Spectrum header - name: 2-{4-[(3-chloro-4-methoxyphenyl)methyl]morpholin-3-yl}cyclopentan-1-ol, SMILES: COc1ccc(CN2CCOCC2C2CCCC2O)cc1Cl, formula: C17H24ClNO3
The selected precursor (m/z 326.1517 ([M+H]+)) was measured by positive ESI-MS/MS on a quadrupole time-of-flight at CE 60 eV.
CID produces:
short [<5%]: 112.0077,91.0548,140.0030
tall [>30%]: 155.0264,77.0392,105.0339
Ion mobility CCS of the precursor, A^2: 177.1
